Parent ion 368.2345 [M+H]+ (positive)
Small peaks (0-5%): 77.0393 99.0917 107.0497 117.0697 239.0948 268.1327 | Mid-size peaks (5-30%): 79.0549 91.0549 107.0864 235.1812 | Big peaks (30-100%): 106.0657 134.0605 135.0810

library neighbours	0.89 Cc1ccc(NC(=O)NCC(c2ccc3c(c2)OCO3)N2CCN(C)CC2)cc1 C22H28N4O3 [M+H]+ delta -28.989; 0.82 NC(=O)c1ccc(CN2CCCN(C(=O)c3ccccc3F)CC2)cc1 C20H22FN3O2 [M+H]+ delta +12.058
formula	C22H29N3O2
smiles	CCOc1ccccc1CN1CCN(C(=O)c2cc[nH]c2C2CC2)C(C)C1
instrument	Bruker timsTOF Pro 2
collision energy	40 eV
ccs	193.5
